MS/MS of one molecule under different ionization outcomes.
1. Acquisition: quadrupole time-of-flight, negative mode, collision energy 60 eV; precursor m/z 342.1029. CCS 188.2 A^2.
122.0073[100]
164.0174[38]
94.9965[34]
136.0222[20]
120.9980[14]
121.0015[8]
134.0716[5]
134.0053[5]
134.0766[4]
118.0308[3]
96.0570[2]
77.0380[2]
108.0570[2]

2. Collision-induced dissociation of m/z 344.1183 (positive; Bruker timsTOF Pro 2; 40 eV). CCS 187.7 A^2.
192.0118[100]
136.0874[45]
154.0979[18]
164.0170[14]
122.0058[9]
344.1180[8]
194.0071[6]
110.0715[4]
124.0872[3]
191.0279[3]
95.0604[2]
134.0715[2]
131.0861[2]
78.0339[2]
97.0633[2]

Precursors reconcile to 343.1102 from 342.1029 as [M-H]-, 343.1110 from 344.1183 as [M+H]+.
formula	C16H17N5O2S
fragments	from the [M+H]+ precursor, 192.0118 C9H6NO2S+; 164.0170 C8H6NOS+; 136.0874 C7H10N3+; 122.0058 C6H4NS+; 110.0715 C5H8N3+
smiles	O=C(NC1CCc2nnc(C)n2C1)c1ccc2c(c1)NC(=O)CS2
